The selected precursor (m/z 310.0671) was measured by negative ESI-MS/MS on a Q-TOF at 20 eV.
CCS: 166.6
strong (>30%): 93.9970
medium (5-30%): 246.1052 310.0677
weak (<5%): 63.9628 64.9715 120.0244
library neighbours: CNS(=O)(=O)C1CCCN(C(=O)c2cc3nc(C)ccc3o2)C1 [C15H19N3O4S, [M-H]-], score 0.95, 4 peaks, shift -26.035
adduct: [M-H]-
candidate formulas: C13H11F6NO (-0.3 ppm), C13H14FN3O3S (+1.2 ppm), C10H15F2N3O4S (-2.4 ppm); 61 CHNOPSFCl formulas within 10 ppm
formula: C13H14FN3O3S
precursor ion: C13H13FN3O3S-
fragments: 93.9970 CH4NO2S-
smiles: CNS(=O)(=O)C1CCN(C(=O)c2ccc(F)c(C#N)c2)C1
